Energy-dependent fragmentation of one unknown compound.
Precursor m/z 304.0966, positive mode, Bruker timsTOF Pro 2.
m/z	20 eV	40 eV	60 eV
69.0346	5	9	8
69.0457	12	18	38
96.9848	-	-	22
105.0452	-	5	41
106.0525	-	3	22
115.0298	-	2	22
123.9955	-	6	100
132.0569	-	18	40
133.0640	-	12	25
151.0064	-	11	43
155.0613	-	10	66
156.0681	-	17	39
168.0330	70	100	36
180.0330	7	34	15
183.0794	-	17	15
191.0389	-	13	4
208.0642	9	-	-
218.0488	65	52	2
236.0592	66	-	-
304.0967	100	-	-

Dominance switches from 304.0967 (C14H15ClN5O+) to 123.9955 (C6H3ClN+) across the collision energy range.
{"adduct": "[M+H]+", "fragments": "236.0592 C11H11ClN3O+, 218.0488 C11H9ClN3+, 191.0389 C10H8ClN2+, 180.0330 C8H7ClN3+, 168.0330 C7H7ClN3+, 151.0064 C7H4ClN2+, 123.9955 C6H3ClN+, 115.0298 C7H3N2+", "formula": "C14H14ClN5O", "smiles": "Cc1nc(NC2CC(O)C2n2cccn2)c(Cl)cc1C#N"}
